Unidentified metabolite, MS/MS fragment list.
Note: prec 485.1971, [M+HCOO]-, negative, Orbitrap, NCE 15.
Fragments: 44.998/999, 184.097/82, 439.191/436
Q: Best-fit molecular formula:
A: C22H28N6O2S
Q: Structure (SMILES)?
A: CSc1ccc(CNC(=O)Cn2nc3c(N4CC(C)CC(C)C4)nccn3c2=O)cc1
